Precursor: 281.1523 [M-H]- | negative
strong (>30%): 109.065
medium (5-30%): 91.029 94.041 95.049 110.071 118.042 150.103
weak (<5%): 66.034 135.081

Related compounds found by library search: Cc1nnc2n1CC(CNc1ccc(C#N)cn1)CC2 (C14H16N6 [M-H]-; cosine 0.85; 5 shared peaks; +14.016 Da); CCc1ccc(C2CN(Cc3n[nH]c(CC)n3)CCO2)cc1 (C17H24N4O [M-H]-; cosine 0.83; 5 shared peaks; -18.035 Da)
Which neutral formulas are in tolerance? C15H18N6 (+1.0 ppm), C12H27FN2S2 (-1.4 ppm), C9H20F2N6O2 (-7.1 ppm), C10H24FN4O2P (-8.9 ppm); 19 CHNOPSFCl formulas within 10 ppm
Which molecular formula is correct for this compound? C15H18N6
Which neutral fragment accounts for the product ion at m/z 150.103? C7H5N3
What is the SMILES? CCc1nnc2n1CC(CNc1ccc(C#N)cn1)CC2
Which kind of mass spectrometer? Bruker timsTOF Pro 2
CE: 60 eV
CCS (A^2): 173.3
